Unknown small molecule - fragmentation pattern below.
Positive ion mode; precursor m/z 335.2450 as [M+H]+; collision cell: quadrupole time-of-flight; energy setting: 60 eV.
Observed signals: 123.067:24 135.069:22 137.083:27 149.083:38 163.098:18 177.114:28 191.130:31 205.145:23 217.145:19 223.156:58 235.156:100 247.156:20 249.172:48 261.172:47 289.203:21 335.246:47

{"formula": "C18H30N4O2", "groups": "alcohol; aniline nitrogen; piperidine; pyrimidine", "smiles": "OCCC1CCCN(c2ccnc(N3CCCC(CCO)C3)n2)C1", "name": "2-(1-{2-[3-(2-hydroxyethyl)piperidin-1-yl]pyrimidin-4-yl}piperidin-3-yl)ethan-1-ol"}
